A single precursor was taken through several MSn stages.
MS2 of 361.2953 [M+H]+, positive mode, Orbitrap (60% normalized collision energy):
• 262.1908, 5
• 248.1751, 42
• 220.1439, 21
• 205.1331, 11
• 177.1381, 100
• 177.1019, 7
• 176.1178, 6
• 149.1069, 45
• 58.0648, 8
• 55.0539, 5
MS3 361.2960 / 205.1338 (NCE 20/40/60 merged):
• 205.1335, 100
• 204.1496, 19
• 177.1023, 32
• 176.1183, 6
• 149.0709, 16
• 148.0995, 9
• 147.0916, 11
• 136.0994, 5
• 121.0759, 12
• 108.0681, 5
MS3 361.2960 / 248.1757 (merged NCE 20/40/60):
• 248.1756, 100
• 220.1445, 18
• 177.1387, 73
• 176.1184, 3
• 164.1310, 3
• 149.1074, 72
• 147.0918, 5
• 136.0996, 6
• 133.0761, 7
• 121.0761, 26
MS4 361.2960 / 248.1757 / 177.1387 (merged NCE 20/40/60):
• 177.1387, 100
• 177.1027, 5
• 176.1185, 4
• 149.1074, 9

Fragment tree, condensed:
C21H37N4O+, minus C9H20N2 gives C12H17N2O+
C21H37N4O+, minus C7H15N gives C14H22N3O+, minus C3H5NO gives C11H17N2+
Q: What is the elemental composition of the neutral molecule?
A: C21H36N4O
Q: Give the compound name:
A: N-{2-[cyclohexyl(methyl)amino]ethyl}-3-[2-(diethylamino)pyridin-4-yl]propanamide
Q: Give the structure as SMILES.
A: CCN(CC)c1cc(CCC(=O)NCCN(C)C2CCCCC2)ccn1
